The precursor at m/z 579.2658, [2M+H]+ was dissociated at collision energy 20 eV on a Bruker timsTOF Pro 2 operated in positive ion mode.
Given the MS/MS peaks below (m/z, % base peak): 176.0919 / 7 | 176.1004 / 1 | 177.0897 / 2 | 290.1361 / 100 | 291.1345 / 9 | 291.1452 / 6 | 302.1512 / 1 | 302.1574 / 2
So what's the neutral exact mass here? 289.1287. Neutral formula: C12H15N7O2. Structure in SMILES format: Cn1nnnc1-c1cccc(NC(=O)CNC(=O)CN)c1.
